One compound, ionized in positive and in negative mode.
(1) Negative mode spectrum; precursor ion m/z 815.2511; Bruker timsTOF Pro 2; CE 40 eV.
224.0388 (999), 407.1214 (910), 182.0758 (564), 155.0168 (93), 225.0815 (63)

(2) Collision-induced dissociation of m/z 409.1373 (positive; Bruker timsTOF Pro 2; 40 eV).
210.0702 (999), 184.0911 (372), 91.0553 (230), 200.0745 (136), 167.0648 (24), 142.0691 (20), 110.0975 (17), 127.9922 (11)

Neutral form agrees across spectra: 408.1292 from 815.2511 as [2M-H]-, 408.1300 from 409.1373 as [M+H]+.
1. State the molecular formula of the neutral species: C18H24N4O3S2
2. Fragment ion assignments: from the [2M-H]- precursor, 225.0815 C9H13N4OS-, 224.0388 C10H10NO3S-, 182.0758 C8H12N3S-, 155.0168 C7H7O2S-
3. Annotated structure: O=C(NCCS(=O)(=O)Cc1ccccc1)Nc1nnc(C2CCCCC2)s1
